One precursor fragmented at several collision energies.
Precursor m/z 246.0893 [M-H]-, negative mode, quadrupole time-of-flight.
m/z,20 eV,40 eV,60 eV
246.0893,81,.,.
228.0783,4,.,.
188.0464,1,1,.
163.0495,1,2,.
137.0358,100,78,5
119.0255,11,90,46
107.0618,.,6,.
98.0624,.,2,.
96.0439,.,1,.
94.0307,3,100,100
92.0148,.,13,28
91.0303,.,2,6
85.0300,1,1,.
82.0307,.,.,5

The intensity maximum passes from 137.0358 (C6H5N2O2-) at low energy to 94.0307 (C5H4NO-) at high energy.
- Annotated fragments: 137.0358 C6H5N2O2-; 119.0255 C6H3N2O-; 94.0307 C5H4NO-; 92.0148 C5H2NO-
- Write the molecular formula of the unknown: C12H13N3O3
- Connectivity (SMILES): Cc1noc(C)c1CNC(=O)c1cccnc1O
